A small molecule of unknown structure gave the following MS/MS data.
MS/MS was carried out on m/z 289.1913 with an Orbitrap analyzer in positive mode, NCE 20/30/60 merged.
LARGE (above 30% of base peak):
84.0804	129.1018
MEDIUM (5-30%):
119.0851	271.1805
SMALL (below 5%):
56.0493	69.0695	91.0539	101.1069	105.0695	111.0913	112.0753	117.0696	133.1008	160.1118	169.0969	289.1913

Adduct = [M+H]+
Formula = C17H24N2O2
Smiles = Cc1ccc(CCC(=O)NC2CCCCNC2=O)c(C)c1
